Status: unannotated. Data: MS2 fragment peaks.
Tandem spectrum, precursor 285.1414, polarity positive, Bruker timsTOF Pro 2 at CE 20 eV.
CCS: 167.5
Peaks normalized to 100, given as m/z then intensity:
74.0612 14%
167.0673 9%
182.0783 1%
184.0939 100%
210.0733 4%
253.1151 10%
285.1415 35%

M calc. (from [M+H]+): 285.1414 - 1.0073 = 284.1341 Da
Note: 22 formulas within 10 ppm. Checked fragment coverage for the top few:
C9H24N4O2S2 +0.2 ppm, 90%
C9H16N8O3 -1.5 ppm, 90%
C14H18F2N2O2 +1.7 ppm, 90%
C8H20N4O7 +3.3 ppm, 90%
C11H25ClN2O2S +5.6 ppm, 90%
Equally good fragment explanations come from C14H18F2N2O2 and C9H16N8O3. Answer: C14H18F2N2O2, with +1.7 ppm error and RDBE 6.
Fragment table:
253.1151 C13H15F2N2O+, loss of methanol (CH4O)
210.0733 C11H10F2NO+, loss of C3H9NO
184.0939 C10H12F2N+, loss of C4H7NO2
167.0673 C10H9F2+, loss of C4H10N2O2
74.0612 C3H8NO+, loss of C11H11F2NO
Bond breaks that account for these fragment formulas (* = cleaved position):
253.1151 *CC(N)C(=O)N1CCc2c(F)cc(F)cc2C1C
210.0733 *C(=O)N1CCc2c(F)cc(F)cc2C1C
184.0939 *N1CCc2c(F)cc(F)cc2C1C
167.0673 *CCc1c(F)cc(F)cc1C(*)C
All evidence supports C14H18F2N2O2 with the connectivity COCC(N)C(=O)N1CCc2c(F)cc(F)cc2C1C.
